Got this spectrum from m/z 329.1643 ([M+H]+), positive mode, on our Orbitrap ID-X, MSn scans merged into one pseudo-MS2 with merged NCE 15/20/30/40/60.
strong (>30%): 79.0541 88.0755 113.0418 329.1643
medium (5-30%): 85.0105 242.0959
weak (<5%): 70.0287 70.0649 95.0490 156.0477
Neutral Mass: 328.1569
Candidate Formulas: C14H24N4O3S (+0.3 ppm), C12H26F2N4S2 (+1.0 ppm), C17H20F4N2 (+2.3 ppm), C12H29N2O4PS (-4.7 ppm); 19 CHNOPSFCl formulas within 5 ppm
Formula: C14H24N4O3S
Neutral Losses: C4H9NO (morpholine) to 242.0959
Rdbe: 5
Smiles: C(NC(=O)N1CCNC1=O)C1(N2CCOCC2)CCSCC1
